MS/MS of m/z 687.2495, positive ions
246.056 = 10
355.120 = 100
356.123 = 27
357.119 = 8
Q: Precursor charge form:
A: [2M+Na]+
Q: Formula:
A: C16H20N4O2S
Q: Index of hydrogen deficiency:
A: 9
Q: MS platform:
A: Bruker timsTOF Pro 2
Q: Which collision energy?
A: 20/40/60 eV combined
Q: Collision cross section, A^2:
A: 260.9
